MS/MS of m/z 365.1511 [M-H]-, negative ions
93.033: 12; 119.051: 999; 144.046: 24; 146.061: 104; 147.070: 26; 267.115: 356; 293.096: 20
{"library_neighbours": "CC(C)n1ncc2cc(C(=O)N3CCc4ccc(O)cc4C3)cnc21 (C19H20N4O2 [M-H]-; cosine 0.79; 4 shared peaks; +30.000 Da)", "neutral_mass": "366.1580", "formula": "C21H22N2O4", "rdbe": "12", "smiles": "O=C(Nc1cccc(C(=O)N2CCc3ccc(O)cc3C2)c1)C1CCCO1", "instrument": "Bruker timsTOF Pro 2", "collision_energy": "60 eV", "ccs": "184.7"}
